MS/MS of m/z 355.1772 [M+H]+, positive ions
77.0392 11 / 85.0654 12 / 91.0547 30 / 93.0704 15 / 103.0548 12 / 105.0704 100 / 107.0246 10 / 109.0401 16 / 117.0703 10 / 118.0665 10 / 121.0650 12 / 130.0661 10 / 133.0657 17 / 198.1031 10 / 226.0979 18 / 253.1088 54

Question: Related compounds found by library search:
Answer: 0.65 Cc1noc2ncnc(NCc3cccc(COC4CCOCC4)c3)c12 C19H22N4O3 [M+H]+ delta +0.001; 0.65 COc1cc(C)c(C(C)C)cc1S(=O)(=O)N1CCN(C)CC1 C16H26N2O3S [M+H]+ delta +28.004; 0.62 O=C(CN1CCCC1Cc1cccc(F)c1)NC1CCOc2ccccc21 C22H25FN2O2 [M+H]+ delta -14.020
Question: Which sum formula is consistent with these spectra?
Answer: C19H22N4O3
Question: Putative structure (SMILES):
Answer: Cc1noc2ncnc(NCc3ccc(COC4CCOCC4)cc3)c12
Question: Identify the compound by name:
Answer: 3-methyl-N-({4-[(oxan-4-yloxy)methyl]phenyl}methyl)-[1,2]oxazolo[5,4-d]pyrimidin-4-amine
Question: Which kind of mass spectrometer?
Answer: Bruker timsTOF Pro 2
Question: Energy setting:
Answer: 40 eV
Question: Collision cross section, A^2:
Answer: 198.4
